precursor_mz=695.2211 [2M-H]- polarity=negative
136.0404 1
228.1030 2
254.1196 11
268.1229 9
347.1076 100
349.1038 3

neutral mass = 348.1144
formula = C17H20N2O4S
smiles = CNS(=O)(=O)c1cc(C(=O)N2CCC(c3ccccc3C)C2)co1
instrument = Bruker timsTOF Pro 2
collision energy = stepped 20/40/60 eV
ccs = 247.2
